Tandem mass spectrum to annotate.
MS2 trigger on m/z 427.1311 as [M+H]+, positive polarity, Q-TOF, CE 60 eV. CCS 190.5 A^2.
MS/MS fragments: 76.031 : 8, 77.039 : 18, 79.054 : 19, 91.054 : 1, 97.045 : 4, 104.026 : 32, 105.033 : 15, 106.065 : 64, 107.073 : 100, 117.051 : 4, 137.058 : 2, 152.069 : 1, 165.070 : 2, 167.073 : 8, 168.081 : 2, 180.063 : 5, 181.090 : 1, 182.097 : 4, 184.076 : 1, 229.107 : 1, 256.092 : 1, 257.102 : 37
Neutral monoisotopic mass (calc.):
426.1225
Precursor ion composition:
C20H22F3N2O3S+
Assign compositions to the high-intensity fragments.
107.073 C7H9N+, 106.065 C7H8N+, 104.026 C7H4O+, 79.054 C6H7+, 77.039 C6H5+
Write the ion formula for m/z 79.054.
C6H7+
Interpret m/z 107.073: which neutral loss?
C13H13F3NO3S
Diagnostic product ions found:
105.033 = benzoyl, 77.039 = phenyl
Based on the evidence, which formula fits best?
C20H21F3N2O3S
Unsaturation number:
10
Present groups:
amide; aniline nitrogen; sulfonamide; benzene ring; piperidine; trifluoromethyl
Proposed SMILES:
c1ccc(C(=O)N2CCCC(C(F)(F)F)C2)cc1S(=O)(=O)Nc1cccc(C)c1
